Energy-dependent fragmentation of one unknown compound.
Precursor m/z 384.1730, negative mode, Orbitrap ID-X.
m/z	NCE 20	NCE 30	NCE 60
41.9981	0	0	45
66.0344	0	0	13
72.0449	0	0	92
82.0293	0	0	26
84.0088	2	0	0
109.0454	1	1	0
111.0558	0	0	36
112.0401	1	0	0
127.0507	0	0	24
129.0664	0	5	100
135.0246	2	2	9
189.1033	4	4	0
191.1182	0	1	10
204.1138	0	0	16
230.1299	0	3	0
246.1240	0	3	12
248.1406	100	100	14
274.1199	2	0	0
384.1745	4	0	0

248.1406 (C13H18N3O2-) is most intense at low collision energy but is overtaken by 129.0664 (C5H9N2O2-) at high collision energy.
Question: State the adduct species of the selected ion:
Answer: [M-H]-
Question: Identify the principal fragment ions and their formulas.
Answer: 248.1406 C13H18N3O2-, 246.1240 C13H16N3O2-, 204.1138 C11H14N3O-, 191.1182 C11H15N2O-, 129.0664 C5H9N2O2-, 127.0507 C5H7N2O2-, 111.0558 C5H7N2O-, 82.0293 C4H4NO-
Question: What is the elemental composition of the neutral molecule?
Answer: C21H24FN3O3
Question: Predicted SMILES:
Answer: CCc1cnccc1CNC(=O)C1CC(O)CN1C(=O)Cc1ccccc1F
